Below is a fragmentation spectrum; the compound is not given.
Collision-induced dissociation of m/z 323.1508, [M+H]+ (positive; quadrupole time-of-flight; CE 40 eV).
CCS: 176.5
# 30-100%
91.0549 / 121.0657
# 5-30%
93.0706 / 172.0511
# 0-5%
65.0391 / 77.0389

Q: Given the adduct [M+H]+, what is the neutral mass? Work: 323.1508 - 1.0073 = 322.1435 Da.
Taking C18H18N4O2 from the 39 candidates at 10 ppm (+1.7 ppm error, RDBE 12).
Subformula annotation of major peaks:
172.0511 C9H6N3O+, loss of C9H13NO
121.0657 C8H9O+, loss of C10H10N4O
93.0706 C7H9+, loss of C11H10N4O2
91.0549 C7H7+, loss of C11H12N4O2; benzyl/tropylium
Fragment-to-structure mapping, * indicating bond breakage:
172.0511 *C(=O)c1cnn(-c2ccccc2)n1
121.0657 *Cc1ccccc1OC
93.0706 *Cc1ccccc1*
91.0549 *Cc1ccccc1*
All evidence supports C18H18N4O2 with the connectivity c1ccccc1-n1ncc(C(=O)N(C)Cc2ccccc2OC)n1.
